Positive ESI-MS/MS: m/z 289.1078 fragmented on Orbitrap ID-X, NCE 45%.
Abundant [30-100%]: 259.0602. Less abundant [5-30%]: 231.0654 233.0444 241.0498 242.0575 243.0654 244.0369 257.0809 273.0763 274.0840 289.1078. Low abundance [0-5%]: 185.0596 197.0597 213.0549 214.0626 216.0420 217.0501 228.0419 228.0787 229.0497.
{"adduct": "[M+H]+", "formula": "C16H16O5", "smiles": "COc1c2c(c(OC)c3oc(=O)ccc13)OC(C)(C)C=C2", "name": "Racemosin"}
